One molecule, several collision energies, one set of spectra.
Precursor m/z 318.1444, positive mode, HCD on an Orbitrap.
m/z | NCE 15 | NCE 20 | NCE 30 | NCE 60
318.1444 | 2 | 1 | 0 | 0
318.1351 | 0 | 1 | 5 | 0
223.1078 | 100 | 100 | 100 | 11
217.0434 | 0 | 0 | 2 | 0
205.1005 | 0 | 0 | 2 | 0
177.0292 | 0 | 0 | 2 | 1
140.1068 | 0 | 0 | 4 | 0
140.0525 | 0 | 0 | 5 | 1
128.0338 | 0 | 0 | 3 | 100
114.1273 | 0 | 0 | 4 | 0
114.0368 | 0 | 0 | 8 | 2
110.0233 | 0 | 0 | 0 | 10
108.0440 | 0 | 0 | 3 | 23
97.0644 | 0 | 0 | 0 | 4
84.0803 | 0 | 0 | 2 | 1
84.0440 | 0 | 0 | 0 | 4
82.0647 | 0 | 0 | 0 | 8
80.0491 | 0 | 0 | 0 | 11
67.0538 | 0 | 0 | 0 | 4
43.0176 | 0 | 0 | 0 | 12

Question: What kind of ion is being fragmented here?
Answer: [M+H]+
Question: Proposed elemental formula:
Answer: C16H19N3O4
Question: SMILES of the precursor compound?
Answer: O=C(c1cc(C)on1)N1CC(OC)CC1COc1cccnc1
